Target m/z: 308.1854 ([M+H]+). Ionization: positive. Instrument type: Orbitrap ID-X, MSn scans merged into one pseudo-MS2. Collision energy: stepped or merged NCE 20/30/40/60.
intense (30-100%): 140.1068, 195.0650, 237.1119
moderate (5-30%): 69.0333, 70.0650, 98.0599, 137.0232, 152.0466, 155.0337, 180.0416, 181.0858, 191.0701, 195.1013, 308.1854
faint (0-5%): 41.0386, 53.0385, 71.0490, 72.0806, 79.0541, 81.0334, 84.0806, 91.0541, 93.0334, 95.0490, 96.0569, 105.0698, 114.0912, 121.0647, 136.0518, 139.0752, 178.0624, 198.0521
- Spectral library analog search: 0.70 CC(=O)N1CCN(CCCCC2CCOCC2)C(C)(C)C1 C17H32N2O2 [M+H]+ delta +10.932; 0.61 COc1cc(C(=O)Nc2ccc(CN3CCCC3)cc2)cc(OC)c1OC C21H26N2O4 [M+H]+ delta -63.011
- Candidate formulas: C17H25NO4 (-0.8 ppm), C12H26ClN5O2 (+2.0 ppm), C11H26N5O3P (+2.6 ppm), C10H22FN7O3 (+4.3 ppm), C14H26FNO5 (-4.5 ppm); 9 CHNOPSFCl formulas within 5 ppm
- Which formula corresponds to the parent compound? C17H25NO4
- Into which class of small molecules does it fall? Carbonyl compounds
- Identify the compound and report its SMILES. c1(OC)cc(OC)cc(OC)c1C(=O)CCCN1CCCC1
- Which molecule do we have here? Buflomedil
